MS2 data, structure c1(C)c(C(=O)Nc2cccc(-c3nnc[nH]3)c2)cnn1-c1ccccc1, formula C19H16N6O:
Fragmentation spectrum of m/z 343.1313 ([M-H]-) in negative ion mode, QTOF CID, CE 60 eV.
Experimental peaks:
strong (>30%): 92.051 185.047
medium (5-30%): 81.046 142.041 157.040 157.078 159.067
weak (<5%): 132.056
CCS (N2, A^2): 179.5
